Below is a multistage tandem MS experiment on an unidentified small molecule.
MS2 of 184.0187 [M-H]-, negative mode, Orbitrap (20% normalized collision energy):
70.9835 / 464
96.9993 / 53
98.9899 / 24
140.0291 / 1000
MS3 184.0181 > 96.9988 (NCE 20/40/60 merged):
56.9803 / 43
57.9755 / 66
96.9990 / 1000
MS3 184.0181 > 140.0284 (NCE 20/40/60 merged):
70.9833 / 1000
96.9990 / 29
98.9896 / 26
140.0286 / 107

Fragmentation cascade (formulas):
C6H6N3O2S- -(CO2)-> C5H6N3S-
formula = C6H7N3O2S
smiles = O=C(O)C1CSc2cnnn2C1
name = 5H,6H,7H-[1,2,3]triazolo[4,3-b][1,3]thiazine-6-carboxylic acid
